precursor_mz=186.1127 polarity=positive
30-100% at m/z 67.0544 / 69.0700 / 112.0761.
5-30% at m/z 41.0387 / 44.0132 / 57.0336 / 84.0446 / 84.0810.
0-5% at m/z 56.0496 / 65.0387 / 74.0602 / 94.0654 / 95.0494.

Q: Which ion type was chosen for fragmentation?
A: [M+H]+
Q: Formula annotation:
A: C9H15NO3
Q: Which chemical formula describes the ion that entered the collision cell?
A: C9H16NO3+
Q: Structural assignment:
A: CCC(=O)NC1CCC(C(=O)O)C1
Q: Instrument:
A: Orbitrap ID-X
Q: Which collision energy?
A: 60% (normalized)
